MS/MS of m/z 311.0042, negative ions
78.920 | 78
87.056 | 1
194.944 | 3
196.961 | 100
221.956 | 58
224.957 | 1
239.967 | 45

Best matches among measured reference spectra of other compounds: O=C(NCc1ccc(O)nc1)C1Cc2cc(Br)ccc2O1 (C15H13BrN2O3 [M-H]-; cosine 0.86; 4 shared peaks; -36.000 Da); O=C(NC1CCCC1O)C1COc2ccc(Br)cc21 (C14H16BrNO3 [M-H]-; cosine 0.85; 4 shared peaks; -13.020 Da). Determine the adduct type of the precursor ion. [M-H]-. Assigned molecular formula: C12H13BrN2O3. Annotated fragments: 239.967 C9H7BrNO2-; 221.956 C9H5BrNO-; 196.961 C8H6BrO-; 194.944 C8H4BrO-; 78.920 Br-. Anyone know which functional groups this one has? amide, benzene ring, aryl bromide. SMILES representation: NC(=O)CCNC(=O)C1Cc2cc(Br)ccc2O1. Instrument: Bruker timsTOF Pro 2. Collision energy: 40 eV. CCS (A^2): 160.1.
